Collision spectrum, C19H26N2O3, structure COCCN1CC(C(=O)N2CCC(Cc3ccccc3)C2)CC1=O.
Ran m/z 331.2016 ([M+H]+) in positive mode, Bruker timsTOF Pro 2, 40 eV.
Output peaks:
M/Z | rel_int % | ion
82.0657 | 11 | C5H8N+
88.0762 | 41 | C4H10NO+
91.0547 | 19 | C7H7+
100.0397 | 3 | C4H6NO2+
110.0604 | 100 | C6H8NO+
112.0394 | 2 | C5H6NO2+
117.0702 | 8 | C9H9+
131.0858 | 3 | C10H11+
138.0554 | 2 | C7H8NO2+
143.0861 | 3 | C11H11+
145.1016 | 21 | C11H13+
160.1127 | 3 | C11H14N+
162.1281 | 16 | C11H16N+
174.1282 | 10 | C12H16N+
216.1386 | 20 | C14H18NO+
242.1543 | 6 | C16H20NO+
244.1335 | 14 | C15H18NO2+
256.1343 | 5 | C16H18NO2+
270.1489 | 5 | C17H20NO2+
299.1760 | 26 | C18H23N2O2+
